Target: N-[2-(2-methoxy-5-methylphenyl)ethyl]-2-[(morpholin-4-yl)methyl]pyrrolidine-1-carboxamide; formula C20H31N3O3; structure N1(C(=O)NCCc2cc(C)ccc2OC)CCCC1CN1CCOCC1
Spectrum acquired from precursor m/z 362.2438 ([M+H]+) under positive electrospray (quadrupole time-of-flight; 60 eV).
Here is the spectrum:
High (>30%): 84.082 [C5H10N+], 91.055 [C7H7+], 117.071 [C9H9+], 119.086 [C9H11+], 134.073 [C7H8N3+], 149.097 [C10H13O+]. Mid (5-30%): 93.071 [C7H9+], 100.077 [C5H10NO+], 103.055 [C8H7+], 104.063 [C8H8+], 115.055 [C9H7+], 133.066 [C9H9O+], 139.087 [C7H11N2O+]. Low (<5%): 77.039 [C6H5+], 79.055 [C6H7+], 82.066 [C5H8N+], 112.076 [C6H10NO+], 119.050 [C8H7O+], 126.092 [C7H12NO+], 197.128 [C10H17N2O2+].
CCS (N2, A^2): 184.7
